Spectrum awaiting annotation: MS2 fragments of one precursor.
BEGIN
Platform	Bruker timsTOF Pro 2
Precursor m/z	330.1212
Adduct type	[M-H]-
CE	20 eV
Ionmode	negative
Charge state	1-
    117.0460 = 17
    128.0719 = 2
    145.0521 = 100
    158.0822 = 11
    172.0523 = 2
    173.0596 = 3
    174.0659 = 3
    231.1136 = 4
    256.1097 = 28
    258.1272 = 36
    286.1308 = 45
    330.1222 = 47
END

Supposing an [M-H]- ion, M works out to 330.1212 + 1.0073 = 331.1285 Da.
We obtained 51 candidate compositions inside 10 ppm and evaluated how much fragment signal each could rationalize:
C15H17N5O4 +1.3 ppm, 100%
C12H18FN5O5 -2.2 ppm, 99%
C11H24F2N3O2PS -3.1 ppm, 91%
C13H22N3O5P -3.7 ppm, 99%
C10H18ClN9O2 +3.9 ppm, 98%
Fragment-based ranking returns C15H17N5O4; error = +1.3 ppm, RDBE = 10.
So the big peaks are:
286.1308 C14H16N5O2-, loss of carbon dioxide (CO2)
158.0822 C7H12NO3-, loss of C8H4N4O
145.0521 C7H5N4-, loss of C8H11NO4
Note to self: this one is O=C(O)CN(C(=O)c1ccc(-n2cnnn2)cc1)C1CCOCC1, C15H17N5O4.
